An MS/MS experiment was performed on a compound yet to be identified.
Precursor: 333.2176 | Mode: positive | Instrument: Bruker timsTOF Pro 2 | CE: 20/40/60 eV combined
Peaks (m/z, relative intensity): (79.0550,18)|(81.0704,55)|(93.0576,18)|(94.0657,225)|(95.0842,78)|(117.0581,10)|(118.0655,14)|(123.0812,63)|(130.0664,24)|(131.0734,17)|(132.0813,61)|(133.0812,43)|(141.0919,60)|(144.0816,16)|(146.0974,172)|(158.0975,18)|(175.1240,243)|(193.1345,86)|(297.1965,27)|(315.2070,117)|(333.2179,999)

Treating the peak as [M+H]+ leaves a neutral of 333.2176 - 1.0073 = 332.2103 Da.
Got 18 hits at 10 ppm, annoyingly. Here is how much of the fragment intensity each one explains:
C19H28N2O3 +1.0 ppm, 89%
C13H29N6O2P +4.1 ppm, 51%
C17H25FN6 -6.5 ppm, 74%
C15H24N8O +9.1 ppm, 85%
Unlike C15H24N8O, C19H28N2O3 can explain m/z 141.0919, namely as C8H13O2+.
In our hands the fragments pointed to C19H28N2O3: +1.0 ppm, RDBE 7.
Main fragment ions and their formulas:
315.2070 C19H27N2O2+, loss of water (H2O)
193.1345 C11H17N2O+, loss of C8H12O2
175.1240 C11H15N2+, loss of C8H14O3
146.0974 C10H12N+, loss of C9H17NO3
123.0812 C8H11O+, loss of C11H18N2O2
95.0842 C7H11+, loss of C12H18N2O3
94.0657 C6H8N+, loss of C13H21NO3
For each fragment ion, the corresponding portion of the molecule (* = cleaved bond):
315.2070 *C1(Cc2ccncc2)CCN(C(=O)CCC2CCC(C)O2)CC1
193.1345 *N1CCC(O)(Cc2ccncc2)CC1
175.1240 *N1CCC(*)(Cc2ccncc2)CC1
94.0657 *Cc1ccncc1
The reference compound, CC1CCC(CCC(=O)N2CCC(O)(Cc3ccncc3)CC2)O1, has the formula C19H28N2O3.
